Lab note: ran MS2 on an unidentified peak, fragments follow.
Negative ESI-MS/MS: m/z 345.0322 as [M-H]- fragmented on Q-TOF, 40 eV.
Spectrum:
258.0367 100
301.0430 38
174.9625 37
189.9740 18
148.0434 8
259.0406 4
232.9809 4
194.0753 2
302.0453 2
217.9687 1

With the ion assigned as [M-H]-, the free molecule has mass 345.0322 + 1.0073 = 346.0395.
Of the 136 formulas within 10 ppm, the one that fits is C13H15ClN2O5S (+1.3 ppm, RDBE 7).
Given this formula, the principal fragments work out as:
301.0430 C12H14ClN2O3S-, loss of carbon dioxide (CO2)
258.0367 C11H13ClNO2S-, loss of C2HNO3
232.9809 C7H6ClN2O3S-, loss of C6H8O2
189.9740 C6H5ClNO2S-, loss of C7H9NO3
174.9625 C6H4ClO2S-, loss of C7H10N2O3
148.0434 C5H10NO2S-, loss of C8H4ClNO3
Confirmed: NC(=O)c1cc(Cl)cc(S(=O)(=O)N2CCCC(C(=O)O)C2)c1 (C13H15ClN2O5S).
